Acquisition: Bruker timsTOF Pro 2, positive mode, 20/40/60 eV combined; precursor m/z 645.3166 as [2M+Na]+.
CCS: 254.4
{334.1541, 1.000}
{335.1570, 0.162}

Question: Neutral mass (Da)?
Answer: 311.1634
Question: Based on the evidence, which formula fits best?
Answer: C18H21N3O2
